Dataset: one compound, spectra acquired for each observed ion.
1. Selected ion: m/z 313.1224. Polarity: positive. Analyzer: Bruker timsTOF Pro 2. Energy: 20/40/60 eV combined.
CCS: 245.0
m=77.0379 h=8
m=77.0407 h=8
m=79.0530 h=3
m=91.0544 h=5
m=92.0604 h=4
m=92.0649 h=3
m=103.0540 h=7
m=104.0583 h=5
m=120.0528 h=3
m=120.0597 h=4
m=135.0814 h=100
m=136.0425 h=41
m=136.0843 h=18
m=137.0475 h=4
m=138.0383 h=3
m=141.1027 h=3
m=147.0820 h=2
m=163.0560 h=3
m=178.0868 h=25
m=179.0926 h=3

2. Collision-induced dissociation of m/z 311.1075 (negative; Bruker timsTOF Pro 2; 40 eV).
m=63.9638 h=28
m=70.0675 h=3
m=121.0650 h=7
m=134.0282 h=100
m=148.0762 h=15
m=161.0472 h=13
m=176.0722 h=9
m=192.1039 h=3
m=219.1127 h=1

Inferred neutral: 312.1151 from 313.1224 as [M+H]+, 312.1148 from 311.1075 as [M-H]-
{"formula": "C14H20N2O4S", "fragments": "from the [M+H]+ precursor, 178.0868 C10H12NO2+; 136.0425 C4H10NO2S+; 135.0814 C9H11O+; 77.0407 C3H9S+; 77.0379 C6H5+", "smiles": "COc1cc(C)cc(CNC(=O)N2CCS(=O)(=O)CC2)c1"}
